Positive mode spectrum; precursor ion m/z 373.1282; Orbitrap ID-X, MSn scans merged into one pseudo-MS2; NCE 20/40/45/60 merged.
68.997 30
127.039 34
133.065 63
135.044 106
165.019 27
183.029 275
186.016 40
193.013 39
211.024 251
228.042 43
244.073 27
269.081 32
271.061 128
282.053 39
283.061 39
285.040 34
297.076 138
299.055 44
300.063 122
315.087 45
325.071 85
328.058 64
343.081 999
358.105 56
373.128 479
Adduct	[M+H]+
Formula	C20H20O7
Fragments	358.105 C19H18O7+; 343.081 C18H15O7+; 325.071 C18H13O6+; 315.087 C17H15O6+; 297.076 C17H13O5+
Neutral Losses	CH3 (a methyl radical) to 358.105
Class	O-methylated flavonoids
Np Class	Shikimates and Phenylpropanoids / Flavonoids / Flavones
Smiles	COc1ccc(-c2cc(=O)c3c(OC)c(OC)c(OC)c(OC)c3o2)cc1
Name	Tangeretin
Main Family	Rutaceae
